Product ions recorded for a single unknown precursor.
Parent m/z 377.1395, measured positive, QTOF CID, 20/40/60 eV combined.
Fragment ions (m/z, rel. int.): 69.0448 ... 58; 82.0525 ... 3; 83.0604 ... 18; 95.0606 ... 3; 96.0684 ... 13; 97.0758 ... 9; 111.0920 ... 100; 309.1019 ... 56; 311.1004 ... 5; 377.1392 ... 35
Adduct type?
[M+H]+
Exact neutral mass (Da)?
376.1318
What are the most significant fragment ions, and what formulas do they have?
309.1019 C13H17N4O3S+; 111.0920 C6H11N2+; 69.0448 C3H5N2+
Which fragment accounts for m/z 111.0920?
C6H11N2+
Suggest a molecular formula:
C16H20N6O3S
Structure, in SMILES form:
N1(S(=O)(=O)c2cnc3onc(C)c3c2)CCN(CC)C(c2ncc[nH]2)C1
Chemical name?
1-ethyl-2-(1H-imidazol-2-yl)-4-({3-methyl-[1,2]oxazolo[5,4-b]pyridin-5-yl}sulfonyl)piperazine
